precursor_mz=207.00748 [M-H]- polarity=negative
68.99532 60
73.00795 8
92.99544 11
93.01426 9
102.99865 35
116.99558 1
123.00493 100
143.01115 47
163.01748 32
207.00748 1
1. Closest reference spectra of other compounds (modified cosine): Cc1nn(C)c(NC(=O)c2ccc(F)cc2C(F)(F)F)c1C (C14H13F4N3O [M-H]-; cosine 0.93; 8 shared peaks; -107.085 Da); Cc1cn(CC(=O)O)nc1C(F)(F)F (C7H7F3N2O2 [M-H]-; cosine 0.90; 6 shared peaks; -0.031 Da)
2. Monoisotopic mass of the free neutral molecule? 208.0147
3. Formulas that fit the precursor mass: C8H4F4O2 (+0.1 ppm), C5H8N2O5S (-3.1 ppm), C6H9FN2OS2 (+3.5 ppm); 8 CHNOPSFCl formulas within 5 ppm
4. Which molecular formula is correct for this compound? C8H4F4O2
5. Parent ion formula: C8H3F4O2-
6. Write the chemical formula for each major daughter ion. 163.01748 C7H3F4-; 143.01115 C7H2F3-; 123.00493 C7HF2-; 93.01426 C6H2F-; 73.00795 C6H-; 68.99532 CF3-
7. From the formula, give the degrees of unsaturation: 5
8. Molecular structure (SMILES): C(F)(F)(F)c1cc(F)ccc1C(=O)O
9. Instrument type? Orbitrap ID-X
10. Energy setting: 60% (normalized)
